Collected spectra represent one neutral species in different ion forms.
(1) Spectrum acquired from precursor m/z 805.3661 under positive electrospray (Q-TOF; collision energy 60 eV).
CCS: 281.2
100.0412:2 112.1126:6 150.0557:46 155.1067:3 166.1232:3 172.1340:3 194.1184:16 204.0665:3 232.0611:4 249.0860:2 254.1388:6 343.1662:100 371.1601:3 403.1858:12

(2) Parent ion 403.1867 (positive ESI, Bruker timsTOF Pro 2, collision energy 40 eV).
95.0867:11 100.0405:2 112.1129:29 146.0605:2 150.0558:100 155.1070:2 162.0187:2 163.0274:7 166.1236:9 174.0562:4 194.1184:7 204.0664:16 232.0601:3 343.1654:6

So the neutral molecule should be 402.1794 from 805.3661 as [2M+H]+, 402.1794 from 403.1867 as [M+H]+.
FORMULA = C21H26N2O6
FRAGMENTS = from the [2M+H]+ precursor, 403.1858 C21H27N2O6+; 343.1662 C19H23N2O4+; 194.1184 C11H16NO2+; 150.0557 C8H8NO2+; 112.1126 C7H14N+
SMILES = COC(=O)C1(NC(=O)C2CC(=O)N(c3ccc4c(c3)OCO4)C2)CCC(C)CC1
